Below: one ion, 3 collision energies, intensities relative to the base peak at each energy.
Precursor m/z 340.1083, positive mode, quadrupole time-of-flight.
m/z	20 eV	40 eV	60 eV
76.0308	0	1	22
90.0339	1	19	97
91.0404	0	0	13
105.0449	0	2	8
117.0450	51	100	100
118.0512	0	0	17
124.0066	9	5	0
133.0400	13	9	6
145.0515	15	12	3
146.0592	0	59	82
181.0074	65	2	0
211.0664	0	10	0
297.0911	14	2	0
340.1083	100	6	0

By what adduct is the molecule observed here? [M+H]+
Proposed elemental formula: C13H17N5O4S
SMILES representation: CCCN(CC(=O)OC)S(=O)(=O)c1ccc(-n2cnnn2)cc1
